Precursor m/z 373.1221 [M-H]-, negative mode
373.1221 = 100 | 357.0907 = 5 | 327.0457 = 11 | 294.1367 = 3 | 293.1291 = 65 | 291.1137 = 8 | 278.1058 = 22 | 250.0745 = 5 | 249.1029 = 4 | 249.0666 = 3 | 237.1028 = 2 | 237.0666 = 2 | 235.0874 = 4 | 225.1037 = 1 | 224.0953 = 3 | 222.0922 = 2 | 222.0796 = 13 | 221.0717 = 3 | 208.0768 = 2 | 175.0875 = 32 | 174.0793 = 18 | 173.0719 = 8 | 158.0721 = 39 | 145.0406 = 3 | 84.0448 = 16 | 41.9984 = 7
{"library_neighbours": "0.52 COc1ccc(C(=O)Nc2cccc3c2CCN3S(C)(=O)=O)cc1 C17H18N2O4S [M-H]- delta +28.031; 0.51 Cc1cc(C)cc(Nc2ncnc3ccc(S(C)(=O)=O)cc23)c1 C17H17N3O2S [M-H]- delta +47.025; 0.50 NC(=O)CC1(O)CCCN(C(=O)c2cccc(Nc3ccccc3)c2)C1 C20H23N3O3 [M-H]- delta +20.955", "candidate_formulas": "C15H26F3O3PS (+0.4 ppm), C14H20ClF5N4 (-0.8 ppm), C19H22N2O4S (-1.7 ppm), C14H25F3N2O2S2 (-4.2 ppm); 60 CHNOPSFCl formulas within 5 ppm", "formula": "C19H22N2O4S", "fragments": "175.0875 C10H11N2O-; 174.0793 C10H10N2O-; 84.0448 C4H6NO-", "smiles": "c1(S(=O)(=O)Nc2ccc(N3CCCC3=O)cc2)cc(C)c(C)cc1OC", "instrument": "Orbitrap ID-X, MSn scans merged into one pseudo-MS2", "collision_energy": "stepped or merged NCE 20/40/60"}
